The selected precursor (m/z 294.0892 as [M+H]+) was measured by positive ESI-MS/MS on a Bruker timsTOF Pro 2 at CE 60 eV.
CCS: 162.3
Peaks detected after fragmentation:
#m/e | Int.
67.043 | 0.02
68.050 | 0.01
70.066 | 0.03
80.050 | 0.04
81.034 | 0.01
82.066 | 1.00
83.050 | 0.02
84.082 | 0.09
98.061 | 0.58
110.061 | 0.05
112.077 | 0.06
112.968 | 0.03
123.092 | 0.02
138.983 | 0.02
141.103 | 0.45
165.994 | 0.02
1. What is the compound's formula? C11H14F3N3OS
2. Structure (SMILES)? C(F)(F)(F)c1cnc(CN2CCC(C(=O)NC)C2)s1
